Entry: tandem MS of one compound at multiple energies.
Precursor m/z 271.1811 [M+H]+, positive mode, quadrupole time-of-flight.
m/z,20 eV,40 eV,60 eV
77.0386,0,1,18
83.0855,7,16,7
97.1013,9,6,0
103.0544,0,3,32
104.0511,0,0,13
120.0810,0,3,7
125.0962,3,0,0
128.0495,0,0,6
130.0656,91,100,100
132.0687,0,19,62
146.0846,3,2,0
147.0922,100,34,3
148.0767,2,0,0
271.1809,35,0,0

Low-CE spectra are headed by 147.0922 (C9H11N2+); high-CE spectra are headed by 130.0656 (C9H8N+).
Can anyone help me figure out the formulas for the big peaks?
147.0922 C9H11N2+, 132.0687 C8H8N2+, 130.0656 C9H8N+, 104.0511 C7H6N+, 83.0855 C6H11+, 77.0386 C6H5+
What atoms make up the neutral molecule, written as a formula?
C17H22N2O
Which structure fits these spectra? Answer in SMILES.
Cc1[nH]c2ccccc2c1NC(=O)CC1(C)CCCC1
